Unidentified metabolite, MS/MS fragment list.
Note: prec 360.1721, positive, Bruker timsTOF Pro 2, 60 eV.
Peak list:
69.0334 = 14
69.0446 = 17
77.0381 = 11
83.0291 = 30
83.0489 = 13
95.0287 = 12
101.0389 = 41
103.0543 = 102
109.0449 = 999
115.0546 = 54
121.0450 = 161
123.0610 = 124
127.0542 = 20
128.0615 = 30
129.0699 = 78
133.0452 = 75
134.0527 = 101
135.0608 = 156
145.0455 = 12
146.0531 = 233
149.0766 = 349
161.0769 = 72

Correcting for [M+H]+, the parent compound comes out at 360.1721 - 1.0073 = 359.1648 Da.
Of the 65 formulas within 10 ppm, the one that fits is C19H22FN3O3 (+0.8 ppm, RDBE 10).
Proposed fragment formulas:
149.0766 C10H10F+, loss of C9H13N3O3
146.0531 C10H7F+, loss of C9H16N3O3
135.0608 C9H8F+, loss of C10H15N3O3
134.0527 C9H7F+, loss of C10H16N3O3
129.0699 C10H9+, loss of C9H14FN3O3
123.0610 C8H8F+, loss of C11H15N3O3
121.0450 C8H6F+, loss of C11H17N3O3
109.0449 C7H6F+, loss of C12H17N3O3; fluorobenzyl
103.0543 C8H7+, loss of C11H16FN3O3
Hence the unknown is O=C(NC1CC(O)C1n1cccn1)C1(c2cccc(F)c2)CCOCC1, corresponding to C19H22FN3O3.
